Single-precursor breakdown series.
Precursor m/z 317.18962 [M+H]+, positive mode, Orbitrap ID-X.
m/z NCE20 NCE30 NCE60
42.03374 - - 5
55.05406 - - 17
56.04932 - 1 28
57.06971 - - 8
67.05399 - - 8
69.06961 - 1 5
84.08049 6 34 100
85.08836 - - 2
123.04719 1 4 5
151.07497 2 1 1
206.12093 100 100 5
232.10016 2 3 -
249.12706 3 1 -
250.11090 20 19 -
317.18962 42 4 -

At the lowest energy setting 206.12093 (C9H20NO2S+) is the base peak; at the highest, 84.08049 (C5H10N+) is.
formula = C15H28N2O3S
smiles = CC(C)CS(=O)(=O)C1CCN(C(=O)NC2CCCC2)CC1
